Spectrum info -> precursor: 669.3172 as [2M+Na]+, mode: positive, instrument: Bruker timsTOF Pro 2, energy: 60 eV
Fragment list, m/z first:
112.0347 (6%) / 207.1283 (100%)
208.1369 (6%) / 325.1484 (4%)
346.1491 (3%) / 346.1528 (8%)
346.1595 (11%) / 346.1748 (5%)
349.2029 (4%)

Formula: C16H22FN3O3
Precursor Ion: C32H44F2N6NaO6+
Fragments: 207.1283 C12H16FN2+
Rdbe: 7
Name: (2R)-2-{2-[4-(4-fluorophenyl)piperazin-1-yl]propanamido}propanoic acid
Smiles: CC(NC(=O)C(C)N1CCN(c2ccc(F)cc2)CC1)C(=O)O
